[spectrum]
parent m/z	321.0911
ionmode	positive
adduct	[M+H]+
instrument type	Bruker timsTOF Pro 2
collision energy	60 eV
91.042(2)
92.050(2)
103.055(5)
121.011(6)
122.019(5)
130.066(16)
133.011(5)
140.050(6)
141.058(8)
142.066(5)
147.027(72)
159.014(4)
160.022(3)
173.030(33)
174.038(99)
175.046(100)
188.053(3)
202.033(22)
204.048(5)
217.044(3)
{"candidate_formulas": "C12H17FN2O5S (-1.2 ppm), C15H16N2O4S (+2.3 ppm), C12H23ClF2OS2 (-2.7 ppm), C14H18ClFO5 (+3.6 ppm), C10H16F4N2O3S (+6.4 ppm); 81 CHNOPSFCl formulas within 10 ppm", "formula": "C15H16N2O4S", "rdbe": "9", "smiles": "COC(CNC(=O)c1ccc(-c2cccs2)nc1C)C(=O)O"}
